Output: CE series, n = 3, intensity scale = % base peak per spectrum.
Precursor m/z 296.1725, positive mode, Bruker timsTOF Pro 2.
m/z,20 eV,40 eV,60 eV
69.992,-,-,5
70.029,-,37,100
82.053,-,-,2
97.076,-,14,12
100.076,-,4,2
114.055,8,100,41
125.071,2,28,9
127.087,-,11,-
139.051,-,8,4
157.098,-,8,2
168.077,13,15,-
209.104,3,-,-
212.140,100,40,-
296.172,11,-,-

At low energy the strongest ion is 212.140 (C10H18N3O2+), but at high energy 70.029 (C3H4NO+) outgrows it.
{"adduct": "[M+H]+", "formula": "C13H21N5O3", "smiles": "N1(C(=O)N2CCOCC2)CCN(Cc2nc(C)no2)CC1"}
